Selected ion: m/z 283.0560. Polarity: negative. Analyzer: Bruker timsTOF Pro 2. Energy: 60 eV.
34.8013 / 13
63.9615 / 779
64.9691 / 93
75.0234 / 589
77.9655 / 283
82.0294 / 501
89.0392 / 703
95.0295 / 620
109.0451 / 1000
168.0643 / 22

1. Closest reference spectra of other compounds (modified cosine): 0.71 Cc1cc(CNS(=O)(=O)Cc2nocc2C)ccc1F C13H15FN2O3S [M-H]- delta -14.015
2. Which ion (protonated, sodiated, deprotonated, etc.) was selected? [M-H]-
3. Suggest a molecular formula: C12H13FN2O3S
4. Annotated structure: c1c(F)cccc1CNS(=O)(=O)Cc1nocc1C
